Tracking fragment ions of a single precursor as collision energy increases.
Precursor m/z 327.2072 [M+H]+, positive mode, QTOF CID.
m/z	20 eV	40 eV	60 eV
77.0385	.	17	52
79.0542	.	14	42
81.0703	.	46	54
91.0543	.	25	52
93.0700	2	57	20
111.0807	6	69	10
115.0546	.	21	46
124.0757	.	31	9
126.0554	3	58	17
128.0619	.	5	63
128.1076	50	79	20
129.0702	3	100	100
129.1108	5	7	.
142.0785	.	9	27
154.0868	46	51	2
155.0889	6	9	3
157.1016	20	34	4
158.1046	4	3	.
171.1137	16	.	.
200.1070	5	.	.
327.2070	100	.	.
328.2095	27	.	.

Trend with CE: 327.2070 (C20H27N2O2+) dominant early, 129.0702 (C10H9+) dominant late.
Major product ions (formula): 171.1137 C8H15N2O2+; 157.1016 C12H13+; 154.0868 C8H12NO2+; 142.0785 C11H10+; 129.0702 C10H9+; 128.1076 C7H14NO+; 128.0619 C10H8+; 126.0554 C6H8NO2+. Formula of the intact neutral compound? C20H26N2O2. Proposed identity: N-({2',3'-dihydrospiro[cyclopropane-1,1'-inden]-3-yl}methyl)-2-oxa-7-azaspiro[4.4]nonane-7-carboxamide. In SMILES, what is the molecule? O=C(NCC1CC12CCc1ccccc12)N1CCC2(CCOC2)C1.
